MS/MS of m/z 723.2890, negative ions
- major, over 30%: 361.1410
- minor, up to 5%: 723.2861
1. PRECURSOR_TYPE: [2M-H]-
2. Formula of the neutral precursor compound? C18H22N2O6
3. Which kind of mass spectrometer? Bruker timsTOF Pro 2
4. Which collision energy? 20 eV
5. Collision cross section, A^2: 258.9
